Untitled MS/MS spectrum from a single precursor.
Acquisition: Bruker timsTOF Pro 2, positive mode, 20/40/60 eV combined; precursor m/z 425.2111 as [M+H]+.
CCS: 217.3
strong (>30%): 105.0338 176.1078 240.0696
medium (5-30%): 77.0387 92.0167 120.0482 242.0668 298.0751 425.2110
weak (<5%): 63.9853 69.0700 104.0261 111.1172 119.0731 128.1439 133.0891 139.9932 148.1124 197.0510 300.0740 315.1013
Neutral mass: 424.2032
The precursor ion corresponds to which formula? C21H33N2O5S+
Key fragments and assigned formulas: 298.0751 C13H16NO5S+; 240.0696 C11H14NO3S+; 176.1078 C11H14NO+; 105.0338 C7H5O+; 77.0387 C6H5+
Calculated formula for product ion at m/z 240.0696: C11H14NO3S+
To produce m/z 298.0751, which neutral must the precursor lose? C8H17N
Signature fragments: 105.0338 = benzoyl, 77.0387 = phenyl
Composition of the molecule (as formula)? C21H32N2O5S
double_bond_equivalents: 7
Predicted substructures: ester; amide; sulfonamide; benzene ring
Molecular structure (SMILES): CCN(CC)S(=O)(=O)c1ccc(C(=O)OCC(=O)NC2CCCC(C)C2C)cc1
